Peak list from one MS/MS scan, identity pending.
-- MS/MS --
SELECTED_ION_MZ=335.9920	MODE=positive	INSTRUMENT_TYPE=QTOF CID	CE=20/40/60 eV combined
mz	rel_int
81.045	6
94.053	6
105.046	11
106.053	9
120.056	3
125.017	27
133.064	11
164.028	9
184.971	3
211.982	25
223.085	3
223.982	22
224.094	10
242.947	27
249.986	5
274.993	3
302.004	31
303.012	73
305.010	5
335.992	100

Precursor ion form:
[M+H]+
What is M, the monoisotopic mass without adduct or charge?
334.9840
Peak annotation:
242.947 C7H6BrN3S+, 211.982 C7H7BrN3+, 164.028 C7H6N3S+, 133.064 C7H7N3+, 125.017 C5H5N2S+, 94.053 C5H6N2+, 81.045 C4H5N2+
Which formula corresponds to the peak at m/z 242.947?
C7H6BrN3S+
Interpret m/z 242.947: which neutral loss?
C5H5N2
Formula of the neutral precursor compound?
C12H10BrN5S
Which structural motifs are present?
thioether; pyridine; imidazole; pyrimidine; aryl bromide
Structure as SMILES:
Cc1nc2[nH]c(SCc3ncccn3)nc2cc1Br
